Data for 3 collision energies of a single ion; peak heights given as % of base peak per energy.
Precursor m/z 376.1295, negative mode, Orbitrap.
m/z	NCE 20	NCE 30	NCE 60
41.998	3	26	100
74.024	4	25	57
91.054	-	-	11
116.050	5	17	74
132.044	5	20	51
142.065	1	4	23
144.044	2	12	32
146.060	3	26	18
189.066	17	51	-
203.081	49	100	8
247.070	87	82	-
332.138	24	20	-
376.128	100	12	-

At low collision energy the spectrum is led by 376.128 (C21H18N3O4-); at high energy, 41.998 (CNO-) takes over.
{"adduct": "[M-H]-", "formula": "C21H19N3O4", "smiles": "c1cccc2c1C(=O)N(CC(=O)NC(Cc1c[nH]c3ccccc13)C(=O)O)C2"}
